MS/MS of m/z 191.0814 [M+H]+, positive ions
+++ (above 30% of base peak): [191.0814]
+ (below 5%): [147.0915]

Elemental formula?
C10H10N2O2
Notes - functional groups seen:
carboxylic acid; benzene ring; imidazole
What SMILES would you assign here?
Cc1nc2cc(C(=O)O)ccc2n1C
Which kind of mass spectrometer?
Orbitrap ID-X
Energy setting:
NCE 20
